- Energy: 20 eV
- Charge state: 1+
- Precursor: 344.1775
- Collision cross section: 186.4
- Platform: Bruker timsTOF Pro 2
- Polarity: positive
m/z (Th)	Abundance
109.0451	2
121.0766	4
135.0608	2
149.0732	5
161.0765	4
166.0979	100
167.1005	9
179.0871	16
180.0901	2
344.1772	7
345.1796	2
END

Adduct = [M+H]+
Formula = C19H22FN3O2
Fragments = 179.0871 C11H12FO+, 166.0979 C8H12N3O+, 161.0765 C11H10F+, 121.0766 C7H9N2+
Name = 4-(dimethylamino)-N-[4-(3-fluorophenyl)oxan-4-yl]pyridine-2-carboxamide
Smiles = CN(C)c1ccnc(C(=O)NC2(c3cccc(F)c3)CCOCC2)c1
